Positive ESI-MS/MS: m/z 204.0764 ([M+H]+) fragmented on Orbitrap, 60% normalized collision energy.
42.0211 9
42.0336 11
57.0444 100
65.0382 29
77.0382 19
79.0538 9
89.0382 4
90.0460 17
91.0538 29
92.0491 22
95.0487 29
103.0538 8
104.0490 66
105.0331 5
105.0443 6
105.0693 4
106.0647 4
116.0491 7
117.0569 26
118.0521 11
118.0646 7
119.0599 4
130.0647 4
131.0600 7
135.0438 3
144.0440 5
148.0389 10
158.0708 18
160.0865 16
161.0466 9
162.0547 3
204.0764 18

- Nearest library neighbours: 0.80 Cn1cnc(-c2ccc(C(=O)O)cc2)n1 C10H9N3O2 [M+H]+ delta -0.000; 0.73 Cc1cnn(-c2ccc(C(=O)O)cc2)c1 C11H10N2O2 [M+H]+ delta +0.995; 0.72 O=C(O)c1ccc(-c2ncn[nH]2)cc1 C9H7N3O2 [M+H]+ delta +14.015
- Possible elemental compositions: C7H13ClF3N (+1.3 ppm), C10H9N3O2 (-1.7 ppm), C5H10ClN7 (+2.5 ppm), C5H9F4N3O (+4.7 ppm)
- Neutral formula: C10H9N3O2
- What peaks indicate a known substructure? 105.0331 = benzoyl, 77.0382 = phenyl
- Structure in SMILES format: Cn1ncnc1-c1ccc(C(=O)O)cc1
